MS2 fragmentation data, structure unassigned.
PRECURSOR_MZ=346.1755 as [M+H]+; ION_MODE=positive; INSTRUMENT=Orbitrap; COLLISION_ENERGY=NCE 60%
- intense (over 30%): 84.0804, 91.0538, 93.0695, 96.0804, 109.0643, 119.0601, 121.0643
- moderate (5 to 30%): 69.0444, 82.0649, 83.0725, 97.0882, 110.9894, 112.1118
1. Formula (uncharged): C18H23N3O4
2. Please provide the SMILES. Cc1cccc(OCC(=O)N2CCCC(OCc3nc(C)no3)C2)c1
3. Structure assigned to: 1-{3-[(3-METHYL-1,2,4-OXADIAZOL-5-YL)METHOXY]PIPERIDIN-1-YL}-2-(3-METHYLPHENOXY)ETHAN-1-ONE
